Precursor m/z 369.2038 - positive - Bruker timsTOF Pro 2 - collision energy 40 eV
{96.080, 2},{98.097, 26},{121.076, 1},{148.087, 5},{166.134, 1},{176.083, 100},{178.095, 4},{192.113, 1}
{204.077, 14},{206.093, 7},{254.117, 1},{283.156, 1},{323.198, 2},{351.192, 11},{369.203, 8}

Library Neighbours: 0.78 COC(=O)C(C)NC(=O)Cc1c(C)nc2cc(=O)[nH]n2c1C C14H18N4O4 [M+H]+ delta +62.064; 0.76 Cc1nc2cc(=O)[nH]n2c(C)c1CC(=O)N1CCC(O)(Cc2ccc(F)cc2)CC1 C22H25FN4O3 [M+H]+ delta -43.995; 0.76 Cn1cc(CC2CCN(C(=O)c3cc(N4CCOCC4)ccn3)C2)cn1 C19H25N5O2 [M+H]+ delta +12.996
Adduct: [M+H]+
Formula: C19H24N6O2
Rdbe: 11
Smiles: Cc1nc2cc(=O)[nH]n2c(C)c1CC(=O)N1CCC(Cn2cccn2)CC1
Name: 5,7-dimethyl-6-(2-oxo-2-{4-[(1H-pyrazol-1-yl)methyl]piperidin-1-yl}ethyl)-1H,2H-pyrazolo[1,5-a]pyrimidin-2-one
